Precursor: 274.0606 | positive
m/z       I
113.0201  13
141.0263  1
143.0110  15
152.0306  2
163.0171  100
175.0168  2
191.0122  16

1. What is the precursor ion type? [M+H]+
2. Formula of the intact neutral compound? C11H7F4N3O
3. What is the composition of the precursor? C11H8F4N3O+
4. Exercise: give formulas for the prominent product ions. 191.0122 C8H3F4O+; 163.0171 C7H3F4+
5. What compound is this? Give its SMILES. O=C(Nc1cn[nH]c1)c1cccc(C(F)(F)F)c1F
6. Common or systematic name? 2-fluoro-N-(1H-pyrazol-4-yl)-3-(trifluoromethyl)benzamide
7. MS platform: Bruker timsTOF Pro 2
8. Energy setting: 60 eV
